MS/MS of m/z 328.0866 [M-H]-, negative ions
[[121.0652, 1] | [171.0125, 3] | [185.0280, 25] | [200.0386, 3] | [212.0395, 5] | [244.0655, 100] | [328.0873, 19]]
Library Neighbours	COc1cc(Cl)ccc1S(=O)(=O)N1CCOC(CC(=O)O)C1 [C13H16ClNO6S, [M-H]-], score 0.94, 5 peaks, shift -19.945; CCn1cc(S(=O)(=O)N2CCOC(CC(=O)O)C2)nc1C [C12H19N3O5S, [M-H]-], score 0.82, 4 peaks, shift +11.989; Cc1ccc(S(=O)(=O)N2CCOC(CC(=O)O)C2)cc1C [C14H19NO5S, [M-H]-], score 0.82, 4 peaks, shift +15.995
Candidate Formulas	C14H19NO6S (+1.7 ppm), C7H16F5N5O2S (-1.9 ppm), C13H9F2N9 (-3.1 ppm), C12H13F6N3O (-7.3 ppm); 63 CHNOPSFCl formulas within 10 ppm
Formula	C14H19NO6S
Fragments	244.0655 C10H14NO4S-, 212.0395 C9H10NO3S-, 185.0280 C8H9O3S-
Smiles	COc1ccc(C)cc1S(=O)(=O)N1CCOC(CC(=O)O)C1
Instrument	Bruker timsTOF Pro 2
Collision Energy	20 eV
Ccs	174.0
